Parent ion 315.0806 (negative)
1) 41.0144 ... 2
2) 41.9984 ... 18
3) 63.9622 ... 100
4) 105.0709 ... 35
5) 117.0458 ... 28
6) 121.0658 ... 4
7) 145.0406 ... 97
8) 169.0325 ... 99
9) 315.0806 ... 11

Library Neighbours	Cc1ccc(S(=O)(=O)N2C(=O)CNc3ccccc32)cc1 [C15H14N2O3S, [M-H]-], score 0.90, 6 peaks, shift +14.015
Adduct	[M-H]-
Formula	C16H16N2O3S
Precursor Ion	C16H15N2O3S-
Name	4-[(3,4-dimethylphenyl)sulfonyl]-3,4-dihydro-2(1H)-quinoxalinone
Smiles	O=C1CN(S(=O)(=O)c2ccc(C)c(C)c2)c2ccccc2N1
Instrument	Orbitrap ID-X, MSn scans merged into one pseudo-MS2
Collision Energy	NCE 15/20/40/60 merged
